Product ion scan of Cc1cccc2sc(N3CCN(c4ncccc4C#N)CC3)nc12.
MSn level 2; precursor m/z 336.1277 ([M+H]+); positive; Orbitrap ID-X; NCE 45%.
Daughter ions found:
mz	intensity
146.071	100.0
150.037	5.2
164.053	5.1
172.087	14.4
191.064	75.5
217.080	2.2
336.128	13.6
